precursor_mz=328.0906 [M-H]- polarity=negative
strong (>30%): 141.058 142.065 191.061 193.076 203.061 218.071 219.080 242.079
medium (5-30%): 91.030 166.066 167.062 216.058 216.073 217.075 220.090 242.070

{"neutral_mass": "329.0976", "candidate_formulas": "C17H13F2N3O2 (+0.9 ppm), C16H18ClF2NO2 (-4.7 ppm), C10H10F3N9O (+5.6 ppm), C11H18ClF2N3O4 (+7.6 ppm); 62 CHNOPSFCl formulas within 10 ppm", "formula": "C17H13F2N3O2", "fragments": "218.071 C14H8N3-, 217.075 C15H9N2-, 203.061 C14H7N2-, 166.066 C12H8N-, 91.030 C5H3N2-", "smiles": "O=C(O)c1ccc2nc(C=Cc3cnn(CC(F)F)c3)ccc2c1", "instrument": "Bruker timsTOF Pro 2", "collision_energy": "60 eV", "ccs": "184.9"}
